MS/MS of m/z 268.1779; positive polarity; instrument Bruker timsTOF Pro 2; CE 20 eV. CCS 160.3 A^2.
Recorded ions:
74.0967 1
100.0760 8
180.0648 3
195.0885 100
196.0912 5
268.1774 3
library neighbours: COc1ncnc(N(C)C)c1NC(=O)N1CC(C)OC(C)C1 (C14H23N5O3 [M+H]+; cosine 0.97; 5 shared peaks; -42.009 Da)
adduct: [M+H]+
candidate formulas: C10H26N3O3P (-2.1 ppm), C11H26ClN3O2 (-2.7 ppm), C12H21N5O2 (+4.1 ppm); 8 CHNOPSFCl formulas within 10 ppm
formula: C12H21N5O2
fragments: 195.0885 C8H11N4O2+, 100.0760 C5H10NO+
smiles: CCN(CC)C(=O)Nc1c(OC)ncnc1N(C)C
